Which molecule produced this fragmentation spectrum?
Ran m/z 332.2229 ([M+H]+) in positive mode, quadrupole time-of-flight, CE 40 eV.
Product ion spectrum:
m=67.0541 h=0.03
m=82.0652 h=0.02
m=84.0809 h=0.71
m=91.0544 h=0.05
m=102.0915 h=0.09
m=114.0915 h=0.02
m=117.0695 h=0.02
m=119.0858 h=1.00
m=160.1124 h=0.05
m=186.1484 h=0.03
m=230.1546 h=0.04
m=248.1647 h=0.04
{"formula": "C20H29NO3", "smiles": "C1CC(OC2CCN(C(=O)Cc3cc(C)ccc3C)CC2)CCO1"}
